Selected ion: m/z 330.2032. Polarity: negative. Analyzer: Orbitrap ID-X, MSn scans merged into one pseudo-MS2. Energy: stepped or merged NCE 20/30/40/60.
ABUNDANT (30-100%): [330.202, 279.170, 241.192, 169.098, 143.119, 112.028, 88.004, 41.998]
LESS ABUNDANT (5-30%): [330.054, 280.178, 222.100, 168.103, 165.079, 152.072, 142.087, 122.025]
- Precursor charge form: [M-H]-
- What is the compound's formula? C15H29N3O5
- Give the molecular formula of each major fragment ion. 279.170 C15H23N2O3-; 241.192 C13H25N2O2-; 88.004 C2H2NO3-
- Write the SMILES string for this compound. CNC(=O)C(NC(=O)C(CC(C)C)C(O)C(=O)NO)C(C)(C)C
- So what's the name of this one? Marimastat
